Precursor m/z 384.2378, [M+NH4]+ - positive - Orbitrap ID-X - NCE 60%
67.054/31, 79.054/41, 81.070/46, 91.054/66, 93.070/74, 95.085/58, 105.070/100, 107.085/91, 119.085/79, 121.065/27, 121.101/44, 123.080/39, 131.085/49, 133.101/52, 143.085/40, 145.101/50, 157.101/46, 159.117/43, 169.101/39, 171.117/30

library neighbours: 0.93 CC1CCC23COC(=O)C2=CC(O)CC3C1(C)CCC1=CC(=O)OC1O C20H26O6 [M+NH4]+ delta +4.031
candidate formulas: C20H30O6 (-0.7 ppm), C21H31FO2S (+3.0 ppm), C21H34OS2 (-3.1 ppm); 21 CHNOPSFCl formulas within 5 ppm
formula: C20H30O6
class: Dihydrofurans / Furanones
groups: lactone, alcohol, epoxide
name: challenge-230
smiles: CC1CCC2(C)C(CC(O)C(O)C23CO3)C1(C)CCC1=CC(O)OC1=O
